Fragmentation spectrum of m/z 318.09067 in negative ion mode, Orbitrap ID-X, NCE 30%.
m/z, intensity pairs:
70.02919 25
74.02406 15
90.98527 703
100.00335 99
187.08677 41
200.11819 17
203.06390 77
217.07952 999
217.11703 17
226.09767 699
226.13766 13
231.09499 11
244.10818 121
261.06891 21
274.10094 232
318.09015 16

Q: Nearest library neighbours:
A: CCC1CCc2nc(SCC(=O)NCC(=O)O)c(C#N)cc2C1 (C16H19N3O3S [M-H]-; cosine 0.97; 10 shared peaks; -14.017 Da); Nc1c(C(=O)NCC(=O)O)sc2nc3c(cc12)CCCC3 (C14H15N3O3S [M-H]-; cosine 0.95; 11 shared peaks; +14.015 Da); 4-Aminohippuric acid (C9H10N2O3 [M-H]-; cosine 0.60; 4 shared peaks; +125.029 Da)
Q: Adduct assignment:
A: [M-H]-
Q: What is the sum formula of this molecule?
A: C15H17N3O3S
Q: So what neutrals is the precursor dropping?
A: CO2 (carbon dioxide) to 274.10094
Q: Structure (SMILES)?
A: N#Cc1cc2c(nc1SCC(=O)NCC(=O)O)CCCCC2
Q: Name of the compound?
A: ({[(3-cyano-6,7,8,9-tetrahydro-5H-cyclohepta[b]pyridin-2-yl)sulfanyl]acetyl}amino)acetic acid
